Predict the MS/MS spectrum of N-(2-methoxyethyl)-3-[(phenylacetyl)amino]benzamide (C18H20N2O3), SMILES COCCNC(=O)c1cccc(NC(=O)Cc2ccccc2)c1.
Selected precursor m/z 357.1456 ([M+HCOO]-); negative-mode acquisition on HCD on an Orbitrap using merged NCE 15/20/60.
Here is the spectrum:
30-100%:
311.1397
5-30%:
219.0766, 187.0503, 118.0291, 92.0499, 91.0546, 44.9977, 41.9980
